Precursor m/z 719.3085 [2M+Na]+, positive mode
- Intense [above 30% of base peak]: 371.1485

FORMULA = C20H20N4O2
FRAGMENTS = 371.1485 C20H20N4NaO2+
INSTRUMENT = Bruker timsTOF Pro 2
COLLISION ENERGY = 40 eV
CCS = 266.8
